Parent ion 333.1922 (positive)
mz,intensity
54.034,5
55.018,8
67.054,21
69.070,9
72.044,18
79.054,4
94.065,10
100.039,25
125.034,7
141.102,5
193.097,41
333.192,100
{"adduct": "[M+H]+", "neutral_mass": "332.1848", "formula": "C17H24N4O3", "smiles": "O=C1CC2(CCN(C(=O)CCc3nnc(C4CCCC4)o3)C2)CN1", "instrument": "Orbitrap ID-X", "collision_energy": "stepped or merged NCE 15/20/30/60"}
